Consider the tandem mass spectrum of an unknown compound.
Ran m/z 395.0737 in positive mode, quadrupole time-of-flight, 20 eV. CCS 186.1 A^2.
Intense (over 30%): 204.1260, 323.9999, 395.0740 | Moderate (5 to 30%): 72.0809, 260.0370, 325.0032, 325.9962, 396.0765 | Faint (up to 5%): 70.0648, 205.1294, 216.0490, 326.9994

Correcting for [M+H]+, the parent compound comes out at 395.0737 - 1.0073 = 394.0664 Da.
formula_candidates=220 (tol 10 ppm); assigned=C17H18N2O5S2; error=+1.8 ppm; rdbe=10
Peak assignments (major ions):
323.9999 C13H10NO5S2+, loss of pyrrolidine (C4H9N)
204.1260 C12H16N2O+, loss of C5H3O4S2
72.0809 C4H10N+, loss of C13H9NO5S2
Substructure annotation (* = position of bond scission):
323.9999 *C(=O)c1cccc(C)c1NS(=O)(=O)c1csc(C(=O)O)c1
204.1260 *Nc1c(C)cccc1C(=O)N1CCCC1
72.0809 *N1CCCC1
Candidate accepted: Cc1cccc(C(=O)N2CCCC2)c1NS(=O)(=O)c1csc(C(=O)O)c1, C17H18N2O5S2.
